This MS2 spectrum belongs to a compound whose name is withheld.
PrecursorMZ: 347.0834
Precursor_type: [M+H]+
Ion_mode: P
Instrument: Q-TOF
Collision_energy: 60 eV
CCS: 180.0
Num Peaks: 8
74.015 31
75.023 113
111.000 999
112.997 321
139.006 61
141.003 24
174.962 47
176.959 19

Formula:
C14H19ClN2O4S
Elucidated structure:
CN(CC(=O)NCC1CCOC1)S(=O)(=O)c1ccc(Cl)cc1
Putative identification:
2-(N-methyl-4-chlorobenzenesulfonamido)-N-[(oxolan-3-yl)methyl]acetamide
